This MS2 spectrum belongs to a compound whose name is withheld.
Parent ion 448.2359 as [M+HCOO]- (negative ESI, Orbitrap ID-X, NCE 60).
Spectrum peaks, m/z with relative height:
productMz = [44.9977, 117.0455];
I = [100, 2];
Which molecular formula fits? C24H29N5O
Structure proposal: O=C(NCc1cccc(Cn2cnc3ccccc32)c1)NC1CCN2CCCC2C1
